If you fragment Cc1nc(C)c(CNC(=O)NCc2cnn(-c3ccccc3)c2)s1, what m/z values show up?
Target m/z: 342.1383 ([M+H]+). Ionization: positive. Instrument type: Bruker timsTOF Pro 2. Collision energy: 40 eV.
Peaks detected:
85.011 2
114.038 6
126.038 15
127.045 10
130.066 3
145.076 4
157.077 21
169.044 100
171.041 6
174.103 2
200.083 10
CCS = 172.7
